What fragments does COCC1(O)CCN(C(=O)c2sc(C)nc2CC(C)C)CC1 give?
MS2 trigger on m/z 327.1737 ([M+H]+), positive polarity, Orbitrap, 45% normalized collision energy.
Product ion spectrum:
|n|Peak m/z|Int.|
|-----|-----|-----|
|1|79.054|18|
|2|96.080|51|
|3|113.042|19|
|4|123.026|11|
|5|126.091|12|
|6|128.107|13|
|7|140.053|18|
|8|141.037|14|
|9|154.068|28|
|10|164.053|36|
|11|182.063|100|
|12|327.174|63|
